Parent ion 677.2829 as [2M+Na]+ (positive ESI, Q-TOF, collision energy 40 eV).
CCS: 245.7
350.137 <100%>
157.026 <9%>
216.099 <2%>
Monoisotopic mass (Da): 327.1471. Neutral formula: C19H21NO4. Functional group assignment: carboxylic acid, tertiary amine, benzene ring. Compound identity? 2-({[(2,3-dihydro-1,4-benzodioxin-2-yl)methyl](ethyl)amino}methyl)benzoic acid. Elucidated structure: CCN(Cc1ccccc1C(=O)O)CC1COc2ccccc2O1.
